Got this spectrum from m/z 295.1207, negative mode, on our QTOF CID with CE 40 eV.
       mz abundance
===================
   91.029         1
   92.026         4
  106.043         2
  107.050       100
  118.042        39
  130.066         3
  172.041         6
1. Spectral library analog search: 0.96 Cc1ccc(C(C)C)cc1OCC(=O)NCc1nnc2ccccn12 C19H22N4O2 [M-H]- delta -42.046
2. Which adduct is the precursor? [M-H]-
3. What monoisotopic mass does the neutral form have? 296.1273
4. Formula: C16H16N4O2
5. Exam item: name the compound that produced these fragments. 2-(3-methylphenoxy)-N-({[1,2,4]triazolo[4,3-a]pyridin-3-yl}methyl)acetamide
6. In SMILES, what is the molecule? c1ccc2nnc(CNC(=O)COc3cccc(C)c3)n2c1
